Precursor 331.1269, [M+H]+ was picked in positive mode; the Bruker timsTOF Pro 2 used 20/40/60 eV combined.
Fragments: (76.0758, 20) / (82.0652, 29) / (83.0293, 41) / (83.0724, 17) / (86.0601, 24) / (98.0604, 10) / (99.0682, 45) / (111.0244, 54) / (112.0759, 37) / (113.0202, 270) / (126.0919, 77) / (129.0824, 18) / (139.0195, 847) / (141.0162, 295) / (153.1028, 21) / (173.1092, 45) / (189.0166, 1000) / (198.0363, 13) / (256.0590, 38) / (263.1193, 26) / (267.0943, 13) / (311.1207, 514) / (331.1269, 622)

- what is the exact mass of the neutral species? 330.1191
- Any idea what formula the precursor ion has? C15H18F3N2O3+
- What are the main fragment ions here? 311.1207 C15H17F2N2O3+, 189.0166 C8H4F3O2+, 139.0195 C7H4FO2+, 126.0919 C7H12NO+, 113.0202 C6H3F2+, 111.0244 C6H4FO+, 99.0682 C5H9NO+, 83.0293 C5H4F+
- Ion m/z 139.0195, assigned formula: C7H4FO2+
- Neutral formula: C15H17F3N2O3
- Compute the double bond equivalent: 7
- Identify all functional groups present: amide, tertiary amine, benzene ring, morpholine, pyrrolidine, aryl fluoride
- Give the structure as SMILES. CN1CCOC2CN(C(=O)c3ccc(F)cc3OC(F)F)CC21
